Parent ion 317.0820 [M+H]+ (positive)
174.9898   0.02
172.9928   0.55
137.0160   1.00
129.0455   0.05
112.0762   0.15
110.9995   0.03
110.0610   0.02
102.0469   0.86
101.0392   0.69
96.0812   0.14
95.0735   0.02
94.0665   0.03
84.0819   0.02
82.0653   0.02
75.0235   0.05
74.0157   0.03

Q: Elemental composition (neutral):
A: C14H18Cl2N2O2
Q: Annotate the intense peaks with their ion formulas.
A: 172.9928 C8H7Cl2+; 137.0160 C8H6Cl+; 112.0762 C6H10NO+; 102.0469 C8H6+; 101.0392 C8H5+
Q: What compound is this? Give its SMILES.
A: c1c(Cl)cc(Cl)cc1CCN1CCCC(O)(C(N)=O)C1
Q: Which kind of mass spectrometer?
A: Bruker timsTOF Pro 2
Q: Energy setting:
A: 60 eV
Q: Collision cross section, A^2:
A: 169.2
